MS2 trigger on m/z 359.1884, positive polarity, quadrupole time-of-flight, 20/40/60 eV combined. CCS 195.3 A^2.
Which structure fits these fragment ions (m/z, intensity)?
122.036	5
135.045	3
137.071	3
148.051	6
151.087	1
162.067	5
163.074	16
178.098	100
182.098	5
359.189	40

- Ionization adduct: [M+H]+
- Molecular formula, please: C19H23FN4O2
- Give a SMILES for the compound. CC(C)(C)c1ncc(NC(=O)N2CCOC(c3cccc(F)c3)C2)cn1
